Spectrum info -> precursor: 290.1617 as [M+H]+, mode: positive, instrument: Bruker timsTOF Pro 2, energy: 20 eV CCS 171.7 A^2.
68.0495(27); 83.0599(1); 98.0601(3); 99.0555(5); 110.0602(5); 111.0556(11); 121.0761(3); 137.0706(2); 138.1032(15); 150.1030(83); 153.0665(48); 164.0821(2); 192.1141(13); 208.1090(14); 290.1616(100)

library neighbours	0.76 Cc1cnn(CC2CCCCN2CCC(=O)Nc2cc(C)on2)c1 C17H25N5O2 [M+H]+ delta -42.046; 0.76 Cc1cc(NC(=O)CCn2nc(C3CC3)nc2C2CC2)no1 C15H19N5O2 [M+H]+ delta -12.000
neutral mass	289.1539
formula	C14H19N5O2
smiles	c1(C)cc(NC(=O)CCN2CC(n3cc(C)cn3)C2)no1
